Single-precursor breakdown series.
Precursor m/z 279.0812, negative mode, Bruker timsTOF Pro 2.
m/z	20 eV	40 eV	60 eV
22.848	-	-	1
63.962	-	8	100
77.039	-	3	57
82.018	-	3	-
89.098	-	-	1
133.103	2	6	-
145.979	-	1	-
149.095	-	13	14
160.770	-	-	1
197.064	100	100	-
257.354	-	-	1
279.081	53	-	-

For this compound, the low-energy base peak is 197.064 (C10H13O2S-) and the high-energy base peak is 63.962 (O2S-).
- PRECURSOR_TYPE: [M-H]-
- Major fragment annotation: 197.064 C10H13O2S-, 77.039 C6H5-, 63.962 O2S-
- MolecularFormula: C13H16N2O3S
- Substance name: 2-tert-butyl-N-(1,2-oxazol-3-yl)benzene-1-sulfonamide
- Output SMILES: O=S(=O)(Nc1ccon1)c1ccccc1C(C)(C)C
